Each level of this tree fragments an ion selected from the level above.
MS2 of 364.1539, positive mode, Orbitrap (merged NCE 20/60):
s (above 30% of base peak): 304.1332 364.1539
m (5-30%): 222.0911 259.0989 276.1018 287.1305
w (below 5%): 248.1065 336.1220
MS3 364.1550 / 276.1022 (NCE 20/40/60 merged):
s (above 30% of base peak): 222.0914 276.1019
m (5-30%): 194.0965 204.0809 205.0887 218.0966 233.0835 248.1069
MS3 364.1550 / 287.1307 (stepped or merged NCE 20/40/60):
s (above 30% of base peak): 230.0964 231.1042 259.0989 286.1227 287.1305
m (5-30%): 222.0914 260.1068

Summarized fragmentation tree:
C22H22NO4+, minus C4H8O2 gives C18H14NO2+
C22H22NO4+, minus C2H5O3 gives C20H17NO+
Precursor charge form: [M+H]+. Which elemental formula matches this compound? C22H21NO4. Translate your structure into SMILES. COC(=O)C(O)c1c(C)nc2ccccc2c1-c1ccc2c(c1)CCCO2.
